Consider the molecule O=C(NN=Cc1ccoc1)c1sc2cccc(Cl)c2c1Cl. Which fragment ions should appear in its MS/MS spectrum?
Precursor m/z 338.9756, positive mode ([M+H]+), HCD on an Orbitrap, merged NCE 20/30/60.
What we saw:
m/z 53.0383 / 4.2, 66.0335 / 18.8 C4H4N+, 94.0284 / 68.8 C5H4NO+, 137.0345 / 8.4 C6H5N2O2+, 165.9635 / 5.3 C8H3ClS+, 182.9661 / 5.1, 200.9323 / 33.1 C8H3Cl2S+, 227.9436 / 4.8 C9H4Cl2NS+, 228.9277 / 100.0 C9H3Cl2OS+, 338.9761 / 29.2 C14H9Cl2N2O2S+
